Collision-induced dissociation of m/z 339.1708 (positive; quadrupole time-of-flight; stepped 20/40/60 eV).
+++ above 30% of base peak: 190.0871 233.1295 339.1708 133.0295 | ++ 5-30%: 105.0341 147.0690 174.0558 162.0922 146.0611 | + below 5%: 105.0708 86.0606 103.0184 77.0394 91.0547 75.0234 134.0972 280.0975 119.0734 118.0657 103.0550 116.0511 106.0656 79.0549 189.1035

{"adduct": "[M+H]+", "formula": "C20H22N2O3", "rdbe": "11", "smiles": "CCN(C)C(=O)c1cccc(C(=O)N2CCOc3ccccc3C2)c1"}
